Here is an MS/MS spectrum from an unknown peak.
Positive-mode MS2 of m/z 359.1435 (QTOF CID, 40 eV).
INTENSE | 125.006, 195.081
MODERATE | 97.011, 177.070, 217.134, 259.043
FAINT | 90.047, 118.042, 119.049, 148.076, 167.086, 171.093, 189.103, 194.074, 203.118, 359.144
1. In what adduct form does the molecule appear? [M+H]+
2. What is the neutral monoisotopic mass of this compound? 358.1351
3. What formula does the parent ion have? C19H23N2O3S+
4. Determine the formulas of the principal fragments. 259.043 C14H11O3S+; 125.006 C6H5OS+; 97.011 C5H5S+
5. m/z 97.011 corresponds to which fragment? C5H5S+
6. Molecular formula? C19H22N2O3S
7. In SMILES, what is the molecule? CN(C(=O)c1ccccc1CS(=O)(=O)c1ccccc1)C1CCNC1
